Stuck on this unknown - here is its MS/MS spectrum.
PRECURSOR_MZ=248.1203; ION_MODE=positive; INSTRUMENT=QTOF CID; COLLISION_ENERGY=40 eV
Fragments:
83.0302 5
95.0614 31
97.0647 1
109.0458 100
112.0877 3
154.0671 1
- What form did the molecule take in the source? [M+H]+
- Anyone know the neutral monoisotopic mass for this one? 247.1121
- State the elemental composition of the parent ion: C13H15FN3O+
- Determine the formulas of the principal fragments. 112.0877 C5H10N3+, 109.0458 C7H6F+
- m/z 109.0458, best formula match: C7H6F+
- Neutral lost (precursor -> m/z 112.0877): C8H5FO
- Anything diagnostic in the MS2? 109.0458 = fluorobenzyl
- Composition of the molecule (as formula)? C13H14FN3O
- Unsaturation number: 8
- Functional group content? amide, benzene ring, pyrazole, aryl fluoride
- Structure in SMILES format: Fc1ccccc1CC(=O)Nc1c(C)n[nH]c1C
